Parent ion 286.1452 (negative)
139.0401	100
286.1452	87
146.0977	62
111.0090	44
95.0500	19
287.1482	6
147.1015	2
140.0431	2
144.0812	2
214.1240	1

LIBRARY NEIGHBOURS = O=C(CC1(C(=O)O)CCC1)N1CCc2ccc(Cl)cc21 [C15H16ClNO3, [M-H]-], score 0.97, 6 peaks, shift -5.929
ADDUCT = [M-H]-
NEUTRAL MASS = 287.1521
CANDIDATE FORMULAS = C17H21NO3 (+1.2 ppm), C15H23F2NS (+1.9 ppm), C7H22FN7O2S (-5.2 ppm); 16 CHNOPSFCl formulas within 10 ppm
FORMULA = C17H21NO3
SMILES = O=C(CC1(C(=O)O)CCC1)N1CCCCc2ccccc21
INSTRUMENT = Bruker timsTOF Pro 2
COLLISION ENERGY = 20 eV
CCS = 170.8
